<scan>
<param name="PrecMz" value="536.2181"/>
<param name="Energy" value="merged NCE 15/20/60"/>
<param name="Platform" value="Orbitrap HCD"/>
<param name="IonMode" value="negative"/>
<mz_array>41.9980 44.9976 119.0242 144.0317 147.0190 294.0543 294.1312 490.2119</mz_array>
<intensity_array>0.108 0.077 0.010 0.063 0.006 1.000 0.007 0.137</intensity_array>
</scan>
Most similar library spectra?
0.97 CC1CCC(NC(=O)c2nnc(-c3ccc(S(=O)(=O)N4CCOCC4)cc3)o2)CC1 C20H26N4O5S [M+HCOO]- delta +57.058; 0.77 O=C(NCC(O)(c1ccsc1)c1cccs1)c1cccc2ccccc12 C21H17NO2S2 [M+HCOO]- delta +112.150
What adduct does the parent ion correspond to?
[M+HCOO]-
Monoisotopic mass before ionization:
491.2202
Formula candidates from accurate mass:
C26H38ClN3S2 (+0.7 ppm), C23H33N5O5S (-0.7 ppm), C15H35ClFN9O4S (-1.3 ppm), C31H32ClF2N (+1.6 ppm), C18H36F3N5O3S2 (-2.6 ppm); 105 CHNOPSFCl formulas within 5 ppm
Composition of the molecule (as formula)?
C23H33N5O5S
Fragmentation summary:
490.2119 C23H32N5O5S-, 294.0543 C12H12N3O4S-, 41.9980 CNO-
Which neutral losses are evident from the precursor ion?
CH2O2 (formic acid from the adduct) to 490.2119
Annotated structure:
CC(CCNC(=O)c1nnc(-c2ccc(S(=O)(=O)N3CCOCC3)cc2)o1)N1CCCCCC1
Identity:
N-[3-(AZEPAN-1-YL)BUTYL]-5-[4-(MORPHOLINE-4-SULFONYL)PHENYL]-1,3,4-OXADIAZOLE-2-CARBOXAMIDE
